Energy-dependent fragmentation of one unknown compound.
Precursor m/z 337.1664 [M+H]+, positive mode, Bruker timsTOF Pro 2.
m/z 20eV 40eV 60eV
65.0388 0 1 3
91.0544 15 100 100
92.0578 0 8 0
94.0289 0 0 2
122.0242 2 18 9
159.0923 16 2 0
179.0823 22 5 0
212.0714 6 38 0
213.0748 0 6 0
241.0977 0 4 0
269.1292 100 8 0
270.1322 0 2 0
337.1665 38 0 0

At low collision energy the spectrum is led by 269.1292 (C16H17N2O2+); at high energy, 91.0544 (C7H7+) takes over.
1. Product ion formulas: 269.1292 C16H17N2O2+, 212.0714 C13H10NO2+, 179.0823 C9H11N2O2+, 159.0923 C10H11N2+, 122.0242 C6H4NO2+, 91.0544 C7H7+
2. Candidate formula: C19H20N4O2
3. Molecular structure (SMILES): O=C(NCCCn1ccnc1)c1ccc(OCc2ccccc2)nc1
4. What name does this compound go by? 6-(benzyloxy)-N-[3-(1H-imidazol-1-yl)propyl]pyridine-3-carboxamide
